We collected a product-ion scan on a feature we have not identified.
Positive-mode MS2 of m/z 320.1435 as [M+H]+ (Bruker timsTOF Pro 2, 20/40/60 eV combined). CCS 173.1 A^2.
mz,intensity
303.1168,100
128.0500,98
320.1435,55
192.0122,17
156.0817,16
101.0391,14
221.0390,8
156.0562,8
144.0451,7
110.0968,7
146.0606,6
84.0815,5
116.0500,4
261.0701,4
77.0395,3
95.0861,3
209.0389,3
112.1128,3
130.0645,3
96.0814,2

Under [M+H]+, neutral M equals 320.1435 - 1.0073 = 319.1362 Da.
There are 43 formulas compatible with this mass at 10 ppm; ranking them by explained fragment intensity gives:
C16H21N3O2S +2.4 ppm, 98%
C14H15F2N7 +1.6 ppm, 88%
C24H17N +0.4 ppm, 86%
C18H22ClNO2 +7.3 ppm, 85%
C9H24ClFN5O2P +6.9 ppm, 77%
The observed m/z 192.0122 matches C9H6NO2S+, which is contained in C16H21N3O2S and absent from C14H15F2N7.
Given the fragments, C16H21N3O2S is the most plausible formula (+2.4 ppm; RDBE 8).
Fragment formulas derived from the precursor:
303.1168 C16H19N2O2S+, loss of ammonia (H3N)
221.0390 C10H9N2O2S+, loss of C6H13N
192.0122 C9H6NO2S+, loss of C7H16N2
128.0500 C9H6N+, loss of C7H16N2O2S
110.0968 C7H12N+, loss of C9H10N2O2S
Product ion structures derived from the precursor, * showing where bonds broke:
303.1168 *C(C)C1CCCCN1S(=O)(=O)c1cccc2cnccc12
221.0390 *CN(*)S(=O)(=O)c1cccc2cnccc12
192.0122 *S(=O)(=O)c1cccc2cnccc12
128.0500 *c1cccc2cnccc12
Structure: CC(N)C1CCCCN1S(=O)(=O)c1cccc2cnccc12 (C16H21N3O2S).
